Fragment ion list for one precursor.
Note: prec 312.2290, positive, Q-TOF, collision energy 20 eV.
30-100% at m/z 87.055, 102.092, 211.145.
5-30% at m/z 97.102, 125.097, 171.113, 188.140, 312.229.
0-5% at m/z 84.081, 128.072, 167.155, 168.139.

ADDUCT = [M+H]+
FRAGMENTS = 211.145 C11H19N2O2+; 102.092 C5H12NO+; 87.055 C3H7N2O+
FORMULA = C16H29N3O3
GROUPS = amide; urea; morpholine
SMILES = CC1CN(C(=O)NCCNC(=O)CC2CCCCC2)CCO1
